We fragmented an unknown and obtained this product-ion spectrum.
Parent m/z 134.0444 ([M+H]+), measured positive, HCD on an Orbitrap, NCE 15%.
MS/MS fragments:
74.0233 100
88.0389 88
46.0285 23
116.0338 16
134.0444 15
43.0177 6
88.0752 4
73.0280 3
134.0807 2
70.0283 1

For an [M+H]+ ion, the uncharged species has mass 134.0444 - 1.0073 = 133.0371 Da.
Single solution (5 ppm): C4H7NO4, -2.9 ppm, RDBE 2.
The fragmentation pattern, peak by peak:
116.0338 C4H6NO3+, loss of water (H2O)
88.0389 C3H6NO2+, loss of formic acid (or H2O + CO) (CH2O2)
74.0233 C2H4NO2+, loss of acetic acid (C2H4O2)
73.0280 C3H5O2+, loss of CH3NO2
46.0285 CH4NO+, loss of C3H4O3
43.0177 C2H3O+, loss of C2H5NO3
For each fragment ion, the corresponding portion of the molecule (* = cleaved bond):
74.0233 *C(N)C(=O)O
Solution: L-aspartic acid (C4H7NO4), SMILES NC(CC(=O)O)C(=O)O.
No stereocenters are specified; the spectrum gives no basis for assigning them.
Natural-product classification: Amino acids and Peptides; Small peptides; Aminoacids
